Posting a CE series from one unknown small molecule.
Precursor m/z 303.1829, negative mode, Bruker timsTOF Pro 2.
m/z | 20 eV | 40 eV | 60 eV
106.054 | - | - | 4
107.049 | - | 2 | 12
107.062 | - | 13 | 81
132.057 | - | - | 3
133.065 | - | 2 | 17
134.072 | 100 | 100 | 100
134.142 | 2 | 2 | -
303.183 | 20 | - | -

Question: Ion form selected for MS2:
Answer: [M-H]-
Question: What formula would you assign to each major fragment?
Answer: 134.072 C7H8N3-; 107.062 C6H7N2-; 107.049 C7H7O-
Question: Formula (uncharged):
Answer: C16H24N4O2
Question: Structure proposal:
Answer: CC1(C)CC(NC(=O)Nc2cnc(C3CC3)nc2)C(C)(C)O1
